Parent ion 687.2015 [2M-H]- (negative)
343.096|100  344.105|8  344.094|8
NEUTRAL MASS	344.1042
FORMULA	C14H20N2O6S
FRAGMENTS	343.096 C14H19N2O6S-
INSTRUMENT	Bruker timsTOF Pro 2
COLLISION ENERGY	20 eV
CCS	238.6
